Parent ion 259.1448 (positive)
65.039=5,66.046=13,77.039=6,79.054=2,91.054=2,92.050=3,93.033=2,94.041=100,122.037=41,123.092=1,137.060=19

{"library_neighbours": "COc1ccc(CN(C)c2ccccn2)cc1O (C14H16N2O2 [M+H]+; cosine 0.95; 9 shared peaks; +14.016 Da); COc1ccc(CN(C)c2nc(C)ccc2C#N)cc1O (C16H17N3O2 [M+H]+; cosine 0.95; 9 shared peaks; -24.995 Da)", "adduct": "[M+H]+", "candidate_formulas": "C8H18N8S (0.0 ppm), C7H20ClFN6O (+1.6 ppm), C15H18N2O2 (+2.7 ppm); 13 CHNOPSFCl formulas within 10 ppm", "formula": "C15H18N2O2", "precursor_ion": "C15H19N2O2+", "fragments": "137.060 C8H9O2+, 122.037 C7H6O2+, 94.041 C6H6O+, 77.039 C6H5+, 66.046 C5H6+", "smiles": "COc1ccc(CN(C)c2cccc(C)n2)cc1O", "instrument": "Bruker timsTOF Pro 2", "collision_energy": "60 eV", "ccs": "156.2"}
